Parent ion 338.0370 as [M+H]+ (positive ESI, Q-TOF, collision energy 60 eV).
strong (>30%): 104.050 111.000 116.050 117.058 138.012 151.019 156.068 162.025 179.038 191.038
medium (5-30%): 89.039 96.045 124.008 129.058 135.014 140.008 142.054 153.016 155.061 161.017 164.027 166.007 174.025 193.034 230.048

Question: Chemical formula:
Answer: C14H12ClN3O3S
Question: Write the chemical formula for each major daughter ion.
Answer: 179.038 C9H8ClN2+, 174.025 C9H6N2S+, 166.007 C6H4N3OS+, 162.025 C8H6N2S+, 161.017 C8H5N2S+, 111.000 C6H4Cl+, 96.045 C5H6NO+
Question: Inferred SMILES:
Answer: Cc1cc(CS(=O)(=O)c2nccn2-c2cccc(Cl)c2)no1
